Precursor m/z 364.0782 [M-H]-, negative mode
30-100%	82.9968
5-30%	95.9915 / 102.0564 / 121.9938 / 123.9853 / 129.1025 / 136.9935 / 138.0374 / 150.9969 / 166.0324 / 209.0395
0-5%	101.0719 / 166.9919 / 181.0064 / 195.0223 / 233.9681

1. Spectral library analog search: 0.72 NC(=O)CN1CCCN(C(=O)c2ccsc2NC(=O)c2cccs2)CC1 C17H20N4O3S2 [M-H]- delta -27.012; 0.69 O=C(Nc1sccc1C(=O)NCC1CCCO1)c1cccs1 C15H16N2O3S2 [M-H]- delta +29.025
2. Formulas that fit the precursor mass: C16H19N3O3S2 (-3.6 ppm), C11H11N9O6 (+6.2 ppm), C12H18ClFN5O3P (+9.6 ppm); 124 CHNOPSFCl formulas within 10 ppm
3. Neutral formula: C16H19N3O3S2
4. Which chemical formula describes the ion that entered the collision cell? C16H18N3O3S2-
5. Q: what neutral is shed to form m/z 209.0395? C7H9NOS
6. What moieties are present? amide, thiophene
7. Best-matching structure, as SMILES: CCNC(=O)CN(CC)C(=O)c1ccsc1NC(=O)c1cccs1
8. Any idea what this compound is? N-(3-{ethyl[(ethylcarbamoyl)methyl]carbamoyl}thiophen-2-yl)thiophene-2-carboxamide
9. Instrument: Bruker timsTOF Pro 2
10. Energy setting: 60 eV
11. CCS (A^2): 179.8
